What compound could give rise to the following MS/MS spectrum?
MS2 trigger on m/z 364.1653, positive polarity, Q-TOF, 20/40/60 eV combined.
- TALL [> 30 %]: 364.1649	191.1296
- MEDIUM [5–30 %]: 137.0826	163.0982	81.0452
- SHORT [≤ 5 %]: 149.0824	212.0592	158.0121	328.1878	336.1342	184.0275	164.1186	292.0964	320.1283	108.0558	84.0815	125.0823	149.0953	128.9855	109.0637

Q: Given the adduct [M+H]+, what is the neutral mass? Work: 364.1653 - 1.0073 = 363.1580 Da.
Taking C16H22ClN7O from the 66 candidates at 10 ppm (+1.6 ppm error, RDBE 9).
Fragment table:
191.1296 C10H15N4+, loss of C6H8ClN3O
163.0982 C8H11N4+, loss of C8H12ClN3O
149.0824 C7H9N4+, loss of C9H14ClN3O
137.0826 C6H9N4+, loss of C10H14ClN3O
81.0452 C4H5N2+, loss of C12H18ClN5O
Cleavage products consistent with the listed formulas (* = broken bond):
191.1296 *CC1CCCN1c1cc(NC)ncn1
149.0824 *CCN(*)c1cc(NC)ncn1
137.0826 *CN(*)c1cc(NC)ncn1
81.0452 *c1cc(*)ncn1
Structure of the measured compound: 5-chloro-4-ethoxy-N-({1-[6-(methylamino)pyrimidin-4-yl]pyrrolidin-2-yl}methyl)pyrimidin-2-amine, C16H22ClN7O, CCOc1nc(NCC2CCCN2c2cc(NC)ncn2)ncc1Cl.
